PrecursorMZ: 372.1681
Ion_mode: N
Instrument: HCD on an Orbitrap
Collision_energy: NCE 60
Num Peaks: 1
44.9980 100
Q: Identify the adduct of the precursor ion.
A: [M+HCOO]-
Q: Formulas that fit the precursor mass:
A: C14H30FNO2S2 (-0.9 ppm), C17H21N5O2 (+1.1 ppm), C12H24F3N5S (-1.7 ppm); 13 CHNOPSFCl formulas within 5 ppm
Q: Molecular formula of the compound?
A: C17H21N5O2
Q: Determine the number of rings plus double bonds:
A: 10
Q: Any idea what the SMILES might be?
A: CCNC(=O)CCC(=O)N1CC(n2cc(-c3ccccc3)nn2)C1
